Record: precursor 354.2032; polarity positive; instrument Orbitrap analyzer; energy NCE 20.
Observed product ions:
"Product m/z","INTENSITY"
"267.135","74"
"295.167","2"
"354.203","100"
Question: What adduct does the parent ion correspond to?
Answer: [M+H]+
Question: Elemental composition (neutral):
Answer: C18H23N7O
Question: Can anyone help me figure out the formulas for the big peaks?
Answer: 267.135 C14H15N6+
Question: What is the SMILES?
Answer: Cn1ncc2c(Nc3ccccc3)nc(N3CCN(CCO)CC3)nc21
